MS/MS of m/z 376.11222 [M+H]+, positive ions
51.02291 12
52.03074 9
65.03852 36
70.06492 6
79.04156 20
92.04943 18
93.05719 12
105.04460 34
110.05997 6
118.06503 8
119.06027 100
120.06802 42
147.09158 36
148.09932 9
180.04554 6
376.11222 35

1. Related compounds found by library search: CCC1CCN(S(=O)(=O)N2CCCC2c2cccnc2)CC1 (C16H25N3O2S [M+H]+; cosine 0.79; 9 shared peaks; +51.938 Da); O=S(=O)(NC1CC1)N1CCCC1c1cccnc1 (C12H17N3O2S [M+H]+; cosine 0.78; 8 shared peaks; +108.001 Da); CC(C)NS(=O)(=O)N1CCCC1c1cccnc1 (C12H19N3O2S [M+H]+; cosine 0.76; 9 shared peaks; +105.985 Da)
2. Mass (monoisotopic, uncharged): 375.1053
3. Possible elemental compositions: C15H23Cl2N5S (-0.5 ppm), C18H18FN3O3S (-0.9 ppm), C11H18FN9OS2 (-2.8 ppm); 61 CHNOPSFCl formulas within 5 ppm
4. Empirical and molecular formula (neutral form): C18H18FN3O3S
5. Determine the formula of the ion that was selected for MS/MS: C18H19FN3O3S+
6. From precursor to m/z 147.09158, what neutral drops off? C9H8FNO3S
7. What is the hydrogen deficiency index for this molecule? 11
8. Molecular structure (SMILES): O=C1CCc2cc(S(=O)(=O)N3CCCC3c3cccnc3)c(F)cc2N1
9. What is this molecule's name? 7-fluoro-6-{[2-(pyridin-3-yl)pyrrolidin-1-yl]sulfonyl}-1,2,3,4-tetrahydroquinolin-2-one
10. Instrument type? Orbitrap ID-X, MSn scans merged into one pseudo-MS2
11. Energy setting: stepped or merged NCE 20/40/45/60
